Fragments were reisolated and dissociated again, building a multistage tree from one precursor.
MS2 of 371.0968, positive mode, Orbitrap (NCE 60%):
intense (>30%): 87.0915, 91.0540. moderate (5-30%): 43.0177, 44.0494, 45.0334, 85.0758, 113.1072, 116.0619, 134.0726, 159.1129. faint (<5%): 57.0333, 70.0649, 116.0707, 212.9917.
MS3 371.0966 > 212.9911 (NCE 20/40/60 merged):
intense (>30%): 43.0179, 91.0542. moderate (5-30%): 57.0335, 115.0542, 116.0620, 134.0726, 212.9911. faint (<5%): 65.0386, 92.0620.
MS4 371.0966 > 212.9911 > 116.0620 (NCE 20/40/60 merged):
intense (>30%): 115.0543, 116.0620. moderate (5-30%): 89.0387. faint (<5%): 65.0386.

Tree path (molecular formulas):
C16H24BrN2O3+ -(C7H14N2O2)-> C9H10BrO+ -(BrH2O)-> C9H8+
- Adduct: [M+H]+
- Anyone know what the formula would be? C16H23BrN2O3
- Canonical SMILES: CC(O)C(=O)N1CCN(C(C)(CO)c2ccc(Br)cc2)CC1
